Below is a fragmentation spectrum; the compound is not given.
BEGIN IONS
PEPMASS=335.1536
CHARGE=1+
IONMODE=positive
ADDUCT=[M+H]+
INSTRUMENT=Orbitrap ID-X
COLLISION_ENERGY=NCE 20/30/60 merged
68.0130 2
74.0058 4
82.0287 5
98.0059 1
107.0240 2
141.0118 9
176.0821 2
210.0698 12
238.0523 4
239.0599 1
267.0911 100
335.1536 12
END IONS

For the [M+H]+ case the neutral comes to 335.1536 - 1.0073 = 334.1463 Da.
Accurate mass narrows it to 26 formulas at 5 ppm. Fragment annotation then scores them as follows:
C16H22N4O2S -0.1 ppm, 100%
C15H24ClFN2O3 +1.1 ppm, 94%
C14H24FN2O4P +1.7 ppm, 88%
C11H23ClN8S +2.5 ppm, 91%
Final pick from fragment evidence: C16H22N4O2S, at -0.1 ppm, RDBE 8.
Fragment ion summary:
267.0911 C11H15N4O2S+, loss of C5H8
238.0523 C9H10N4O2S+, loss of C7H13
The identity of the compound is CCCc1nc(SC2CCCC2)c2c(=O)n(C)c(=O)n(C)c2n1, formula C16H22N4O2S.
